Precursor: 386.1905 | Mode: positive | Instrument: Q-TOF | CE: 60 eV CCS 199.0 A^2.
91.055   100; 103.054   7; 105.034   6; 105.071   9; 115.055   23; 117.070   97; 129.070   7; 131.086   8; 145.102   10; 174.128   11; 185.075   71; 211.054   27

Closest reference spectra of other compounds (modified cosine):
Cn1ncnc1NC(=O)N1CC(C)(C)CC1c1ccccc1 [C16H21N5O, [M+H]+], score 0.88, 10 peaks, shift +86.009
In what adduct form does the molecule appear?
[M+H]+
Candidate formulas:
C13H29ClFN7OS (+1.4 ppm), C21H27N3O2S (+2.1 ppm), C19H32NO3PS (-2.1 ppm), C18H25F2N3O4 (+5.0 ppm); 73 CHNOPSFCl formulas within 10 ppm
Assigned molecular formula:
C21H27N3O2S
What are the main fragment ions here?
185.075 C8H13N2OS+, 174.128 C12H16N+, 145.102 C11H13+, 131.086 C10H11+, 117.070 C9H9+, 115.055 C9H7+, 105.071 C8H9+, 91.055 C7H7+
Output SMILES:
CC1(C)CC(c2ccccc2)N(C(=O)Nc2ncc(C3CCOCC3)s2)C1
